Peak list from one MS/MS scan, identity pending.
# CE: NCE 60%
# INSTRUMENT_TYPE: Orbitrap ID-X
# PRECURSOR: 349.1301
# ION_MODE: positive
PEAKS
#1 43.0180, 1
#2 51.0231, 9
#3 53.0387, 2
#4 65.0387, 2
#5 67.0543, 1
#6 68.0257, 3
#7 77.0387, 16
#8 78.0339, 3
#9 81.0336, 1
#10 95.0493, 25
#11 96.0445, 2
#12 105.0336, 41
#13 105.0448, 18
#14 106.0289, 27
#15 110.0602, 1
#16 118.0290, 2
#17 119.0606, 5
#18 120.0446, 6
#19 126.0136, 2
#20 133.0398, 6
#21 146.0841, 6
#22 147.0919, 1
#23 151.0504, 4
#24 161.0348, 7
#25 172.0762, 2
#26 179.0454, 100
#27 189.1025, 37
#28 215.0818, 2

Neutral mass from [M+H]+: 349.1301 - 1.0073 = 348.1228 Da.
Mass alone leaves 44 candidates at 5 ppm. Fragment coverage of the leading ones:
C16H17FN4O4 -1.6 ppm, 100%
C19H16N4O3 +1.7 ppm, 100%
C17H21N2O4P -3.1 ppm, 100%
Equal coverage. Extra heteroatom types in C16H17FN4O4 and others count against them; C19H16N4O3 stands (+1.7 ppm, RDBE 14).
Explaining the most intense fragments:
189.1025 C11H13N2O+, loss of C8H4N2O2
105.0448 C6H5N2+, loss of C13H12N2O3
105.0336 C7H5O+, loss of C12H12N4O2
77.0387 C6H5+, loss of C13H12N4O3; phenyl
51.0231 C4H3+, loss of C15H14N4O3
Substructure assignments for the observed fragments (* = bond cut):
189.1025 *Nc1cccc(-c2nc(C)c(C)o2)c1
77.0387 *c1cccc(*)c1
Conclusion: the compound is Cc1nc(-c2cccc(NC(=O)c3cc(-c4ccco4)[nH]n3)c2)oc1C, formula C19H16N4O3.
